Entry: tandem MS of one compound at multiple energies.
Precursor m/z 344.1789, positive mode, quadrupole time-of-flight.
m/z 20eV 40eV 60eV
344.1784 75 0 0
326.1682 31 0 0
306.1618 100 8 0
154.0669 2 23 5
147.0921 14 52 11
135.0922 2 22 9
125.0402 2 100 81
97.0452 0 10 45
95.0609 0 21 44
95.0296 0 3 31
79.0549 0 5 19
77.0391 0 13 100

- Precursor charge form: [M+H]+
- Exercise: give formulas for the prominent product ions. 326.1682 C16H22F2N3O2+; 154.0669 C5H10F2NO2+; 147.0921 C9H11N2+; 135.0922 C8H11N2+; 125.0402 C7H6FO+; 97.0452 C6H6F+; 95.0609 C5H7N2+; 95.0296 C6H4F+
- Which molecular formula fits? C16H23F2N3O3
- Which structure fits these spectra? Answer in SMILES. C1CCC(O)(C(F)(F)C(=O)N2CC(CO)C(c3cnn(C)c3)C2)C1
